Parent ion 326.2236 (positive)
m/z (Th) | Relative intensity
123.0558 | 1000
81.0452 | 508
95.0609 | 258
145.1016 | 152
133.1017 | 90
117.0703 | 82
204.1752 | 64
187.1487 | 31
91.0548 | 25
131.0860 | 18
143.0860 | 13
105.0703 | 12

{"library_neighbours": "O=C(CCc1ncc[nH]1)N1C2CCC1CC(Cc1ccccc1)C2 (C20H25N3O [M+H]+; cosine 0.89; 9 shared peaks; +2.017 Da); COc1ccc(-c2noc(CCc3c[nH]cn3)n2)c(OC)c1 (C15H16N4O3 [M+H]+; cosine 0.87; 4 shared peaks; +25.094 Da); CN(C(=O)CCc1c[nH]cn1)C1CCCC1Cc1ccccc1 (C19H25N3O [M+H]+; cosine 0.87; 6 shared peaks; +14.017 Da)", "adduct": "[M+H]+", "formula": "C20H27N3O", "diagnostic_ions": "91.0548 = benzyl/tropylium", "rdbe": "9", "smiles": "CC(C)c1ccc(C2CCCCN2C(=O)CCc2c[nH]cn2)cc1", "instrument": "Bruker timsTOF Pro 2", "collision_energy": "40 eV", "ccs": "189.8"}
